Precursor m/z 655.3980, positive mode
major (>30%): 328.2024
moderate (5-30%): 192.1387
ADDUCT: [2M+H]+
FORMULA: C19H25N3O2
FRAGMENTS: 328.2024 C19H26N3O2+, 192.1387 C12H18NO+
SMILES: COc1cccc(C2CCN(C(=O)Cc3c(C)n[nH]c3C)CC2)c1
NAME: 2-(3,5-dimethyl-1H-pyrazol-4-yl)-1-[4-(3-methoxyphenyl)piperidin-1-yl]ethan-1-one
INSTRUMENT: Bruker timsTOF Pro 2
COLLISION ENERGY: 40 eV
CCS: 273.3
